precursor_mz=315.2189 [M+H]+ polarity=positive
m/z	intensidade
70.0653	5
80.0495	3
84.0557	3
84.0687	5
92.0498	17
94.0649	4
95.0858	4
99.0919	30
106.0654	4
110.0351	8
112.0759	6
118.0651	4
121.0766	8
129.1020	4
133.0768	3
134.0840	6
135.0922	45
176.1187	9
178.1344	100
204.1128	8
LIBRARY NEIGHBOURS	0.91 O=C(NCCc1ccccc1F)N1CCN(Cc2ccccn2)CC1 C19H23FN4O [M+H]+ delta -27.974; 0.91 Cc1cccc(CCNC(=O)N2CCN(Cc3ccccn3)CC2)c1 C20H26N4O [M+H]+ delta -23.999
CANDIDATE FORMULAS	C10H28ClFN8 (+2.1 ppm), C18H26N4O (+3.1 ppm), C18H34S2 (+4.6 ppm), C11H23FN10 (+8.0 ppm); 13 CHNOPSFCl formulas within 10 ppm
FORMULA	C18H26N4O
PRECURSOR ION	C18H27N4O+
FRAGMENTS	178.1344 C10H16N3+; 135.0922 C8H11N2+; 99.0919 C5H11N2+
SMILES	O=C(NCCC1=CCCC1)N1CCN(Cc2ccccn2)CC1
INSTRUMENT	Bruker timsTOF Pro 2
COLLISION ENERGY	40 eV
CCS	177.7
